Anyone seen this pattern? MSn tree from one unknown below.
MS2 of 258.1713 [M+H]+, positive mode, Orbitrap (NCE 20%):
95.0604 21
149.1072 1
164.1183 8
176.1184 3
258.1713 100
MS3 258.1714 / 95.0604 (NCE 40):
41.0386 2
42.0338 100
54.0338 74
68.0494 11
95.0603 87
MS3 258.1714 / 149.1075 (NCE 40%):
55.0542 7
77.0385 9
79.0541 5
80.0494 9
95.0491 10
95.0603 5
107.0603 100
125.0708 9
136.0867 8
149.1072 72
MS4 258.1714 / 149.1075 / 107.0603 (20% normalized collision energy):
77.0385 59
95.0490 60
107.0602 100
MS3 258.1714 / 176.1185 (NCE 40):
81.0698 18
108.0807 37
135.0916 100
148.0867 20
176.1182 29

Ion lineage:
C14H20N5+, minus C9H13N3 gives C5H7N2+
C14H20N5+, minus C5H7N3 gives C9H13N2+, minus C3H6 gives C6H7N2+
C14H20N5+, minus C4H6N2 gives C10H14N3+
{"formula": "C14H19N5", "smiles": "Cc1nc2c(c(NCc3cnn(C)c3)n1)CCCC2", "name": "2-methyl-N-[(1-methyl-1H-pyrazol-4-yl)methyl]-5,6,7,8-tetrahydroquinazolin-4-amine"}
